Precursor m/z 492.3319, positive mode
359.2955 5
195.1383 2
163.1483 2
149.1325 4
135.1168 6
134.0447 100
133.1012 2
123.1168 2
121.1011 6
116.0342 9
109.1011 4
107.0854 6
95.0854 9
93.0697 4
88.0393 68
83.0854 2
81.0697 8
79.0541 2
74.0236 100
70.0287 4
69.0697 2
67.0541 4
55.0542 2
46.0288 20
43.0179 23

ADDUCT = [M+H]+
CANDIDATE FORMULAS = C28H45NO6 (-0.1 ppm), C27H40F3N5 (+2.1 ppm), C25H46FNO7 (-2.5 ppm), C26H44F3NO4 (+4.8 ppm); 29 CHNOPSFCl formulas within 5 ppm
FORMULA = C28H45NO6
PRECURSOR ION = C28H46NO6+
SMILES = CC(CCC(=O)O)C1CCC2C3CCC4CC(OC(=O)C(N)CC(=O)O)CCC4(C)C3CCC12C
NAME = alpha-2,3-sialyltransferase-IN-1
INSTRUMENT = Orbitrap ID-X, MSn scans merged into one pseudo-MS2
COLLISION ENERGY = stepped or merged NCE 15/20/40/60
